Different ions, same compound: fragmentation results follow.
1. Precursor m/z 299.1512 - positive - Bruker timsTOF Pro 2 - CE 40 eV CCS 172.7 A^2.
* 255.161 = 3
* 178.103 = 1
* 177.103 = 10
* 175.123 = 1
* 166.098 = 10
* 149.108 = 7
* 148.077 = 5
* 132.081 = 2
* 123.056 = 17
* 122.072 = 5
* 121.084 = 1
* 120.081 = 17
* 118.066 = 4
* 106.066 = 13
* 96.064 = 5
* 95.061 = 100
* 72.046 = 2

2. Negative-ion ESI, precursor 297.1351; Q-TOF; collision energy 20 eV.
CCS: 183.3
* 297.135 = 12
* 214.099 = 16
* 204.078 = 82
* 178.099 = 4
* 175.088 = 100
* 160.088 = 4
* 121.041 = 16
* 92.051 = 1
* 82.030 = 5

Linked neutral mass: 298.1439 from 299.1512 as [M+H]+; 298.1424 from 297.1351 as [M-H]-
1. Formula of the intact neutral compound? C16H18N4O2
2. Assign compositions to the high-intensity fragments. from the [M+H]+ precursor, 166.098 C8H12N3O+, 123.056 C6H7N2O+, 120.081 C8H10N+, 106.066 C7H8N+, 95.061 C5H7N2+
3. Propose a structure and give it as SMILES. N1(c2ccccc2)CCN(C(=O)Cc2cc(C)[nH]n2)CC1=O
